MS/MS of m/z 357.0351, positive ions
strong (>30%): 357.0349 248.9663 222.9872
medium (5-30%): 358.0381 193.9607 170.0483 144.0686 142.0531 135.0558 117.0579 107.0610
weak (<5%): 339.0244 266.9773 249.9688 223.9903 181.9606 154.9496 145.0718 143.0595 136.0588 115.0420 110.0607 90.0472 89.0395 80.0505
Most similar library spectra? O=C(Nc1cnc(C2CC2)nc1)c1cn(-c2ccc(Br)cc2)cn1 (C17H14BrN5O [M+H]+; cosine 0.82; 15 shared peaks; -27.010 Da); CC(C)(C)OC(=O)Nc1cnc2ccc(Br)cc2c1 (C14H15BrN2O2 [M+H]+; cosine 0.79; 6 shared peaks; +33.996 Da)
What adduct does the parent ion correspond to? [M+H]+
Neutral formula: C16H13BrN4O
Structural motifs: amide, benzene ring, pyridine, imidazole, aryl bromide
Molecular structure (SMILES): Cc1ccncc1NC(=O)c1cn(-c2ccc(Br)cc2)cn1
Instrument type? Bruker timsTOF Pro 2
Energy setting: stepped 20/40/60 eV
Collision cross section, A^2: 181.2
